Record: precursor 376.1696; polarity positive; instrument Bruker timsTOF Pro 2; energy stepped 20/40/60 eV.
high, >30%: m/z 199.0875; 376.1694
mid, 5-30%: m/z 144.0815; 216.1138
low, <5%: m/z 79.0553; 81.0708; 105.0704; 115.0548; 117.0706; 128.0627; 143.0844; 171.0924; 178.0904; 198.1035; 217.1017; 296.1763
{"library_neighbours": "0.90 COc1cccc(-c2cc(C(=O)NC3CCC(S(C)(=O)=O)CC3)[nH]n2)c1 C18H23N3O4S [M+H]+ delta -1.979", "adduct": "[M+H]+", "neutral_mass": "375.1617", "formula": "C19H25N3O3S", "fragments": "216.1138 C12H14N3O+; 199.0875 C12H11N2O+", "smiles": "Cc1ccc(-c2cc(C(=O)NC3CCC(S(C)(=O)=O)CC3)[nH]n2)cc1C"}
